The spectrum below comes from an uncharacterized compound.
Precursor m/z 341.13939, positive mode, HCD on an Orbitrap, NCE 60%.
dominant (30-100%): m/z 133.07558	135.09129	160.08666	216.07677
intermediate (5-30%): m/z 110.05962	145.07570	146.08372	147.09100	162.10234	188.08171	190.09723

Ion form [M+H]+; neutral M computed as 341.13939 - 1.0073 = 340.1321.
Got 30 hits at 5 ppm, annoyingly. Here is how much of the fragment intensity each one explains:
C11H14F2N10O +0.3 ppm, 72%
C21H16N4O -0.9 ppm, 72%
C13H20N6O3S +1.0 ppm, 100%
C18H17FN4O2 -4.2 ppm, 100%
C9H19F2N8O2P -4.6 ppm, 100%
Although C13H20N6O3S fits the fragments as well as C18H17FN4O2 does, the formula is C18H17FN4O2 (-4.2 ppm, RDBE 12).
Sub-formulas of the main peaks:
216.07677 C11H10N3O2+, loss of C7H8FN
190.09723 C10H12N3O+, loss of C8H6FNO
160.08666 C9H10N3+, loss of C9H8FNO2
145.07570 C9H9N2+, loss of C9H9FN2O2
133.07558 C8H9N2+, loss of C10H9FN2O2
What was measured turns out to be Cc1ccn2c(=O)c(NC(=O)Nc3ccc(C)c(F)c3)c(C)nc2c1, i.e. C18H17FN4O2.
